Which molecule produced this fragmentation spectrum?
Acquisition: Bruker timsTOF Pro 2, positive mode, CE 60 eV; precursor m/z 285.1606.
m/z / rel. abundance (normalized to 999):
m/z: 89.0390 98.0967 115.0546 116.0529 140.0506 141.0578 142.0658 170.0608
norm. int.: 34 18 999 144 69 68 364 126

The [M+H]+ assignment implies a neutral mass of 285.1606 - 1.0073 = 284.1533 Da.
Mass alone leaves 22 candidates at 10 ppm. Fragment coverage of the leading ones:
C8H22FN6O2P +2.6 ppm, 87%
C17H20N2O2 +3.0 ppm, 92%
C7H18F2N8O2 +4.4 ppm, 87%
C10H17FN8O +8.4 ppm, 68%
Fragment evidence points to C17H20N2O2; deviation +3.0 ppm, 9 rings plus double bonds.
Peak-by-peak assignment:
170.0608 C11H8NO+, loss of C6H13NO
142.0658 C10H8N+, loss of C7H13NO2
141.0578 C10H7N+, loss of C7H14NO2
140.0506 C10H6N+, loss of C7H15NO2
Suggested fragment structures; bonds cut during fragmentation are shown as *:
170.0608 *C(=O)c1cccc2ccc(C)nc12
142.0658 *c1cccc2ccc(C)nc12
141.0578 *c1cccc2ccc(C)nc12
140.0506 *c1cccc2ccc(C)nc12
Structure: C1(CO)CCCCN1C(=O)c1cccc2ccc(C)nc12 (C17H20N2O2).
